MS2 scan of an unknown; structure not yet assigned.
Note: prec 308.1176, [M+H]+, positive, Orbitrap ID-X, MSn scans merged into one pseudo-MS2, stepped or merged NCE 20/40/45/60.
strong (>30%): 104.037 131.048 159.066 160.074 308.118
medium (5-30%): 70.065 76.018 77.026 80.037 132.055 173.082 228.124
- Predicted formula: C13H17N5O2S
- Elucidated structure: CN(C1CCN(c2ncnc3ncccc23)C1)S(C)(=O)=O
